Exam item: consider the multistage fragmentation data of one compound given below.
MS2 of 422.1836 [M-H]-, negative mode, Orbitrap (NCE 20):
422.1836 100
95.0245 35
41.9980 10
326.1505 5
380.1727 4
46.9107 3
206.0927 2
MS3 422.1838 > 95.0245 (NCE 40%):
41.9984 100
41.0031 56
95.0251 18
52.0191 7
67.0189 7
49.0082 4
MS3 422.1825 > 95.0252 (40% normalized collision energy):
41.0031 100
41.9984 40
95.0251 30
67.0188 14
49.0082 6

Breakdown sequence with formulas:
C22H24N5O4- -(C18H21N3O3)-> C4H3N2O-
C22H24N5O4- -(C18H21N3O3)-> C4H3N2O-
FORMULA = C22H25N5O4
SMILES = CC(=O)N1CCC(NC(=O)C2CCCCN2C(=O)c2ccc(=O)[nH]n2)c2ccccc21
